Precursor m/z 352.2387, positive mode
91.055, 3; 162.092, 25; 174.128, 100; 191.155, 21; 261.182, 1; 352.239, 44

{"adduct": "[M+H]+", "formula": "C22H29N3O", "precursor_ion": "C22H30N3O+", "fragments": "191.155 C12H19N2+, 174.128 C12H16N+, 162.092 C10H12NO+", "smiles": "c1ccc(CN2CCCC(NC3CCCOC3c3ccncc3)C2)cc1", "instrument": "Bruker timsTOF Pro 2", "collision_energy": "20 eV", "ccs": "183.9"}
